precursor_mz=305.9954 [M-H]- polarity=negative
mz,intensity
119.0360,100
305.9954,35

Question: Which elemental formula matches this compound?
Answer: C12H7Cl2N5O
Question: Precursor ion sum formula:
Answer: C12H6Cl2N5O-
Question: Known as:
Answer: N-(3,4-dichlorophenyl)-[1,2,4]triazolo[4,3-b]pyridazine-6-carboxamide
Question: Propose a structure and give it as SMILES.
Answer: O=C(Nc1ccc(Cl)c(Cl)c1)c1ccc2nncn2n1
Question: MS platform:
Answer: Orbitrap ID-X
Question: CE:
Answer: NCE 20%
